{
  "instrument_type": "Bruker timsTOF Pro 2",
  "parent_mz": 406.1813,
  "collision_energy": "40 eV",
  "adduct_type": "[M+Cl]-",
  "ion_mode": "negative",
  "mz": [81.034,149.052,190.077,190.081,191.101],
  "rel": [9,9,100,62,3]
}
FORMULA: C20H26FN5O
SMILES: c1cc(Cn2nccc2NC(=O)NC2CCN(CC(=C)C)CC2)ccc1F
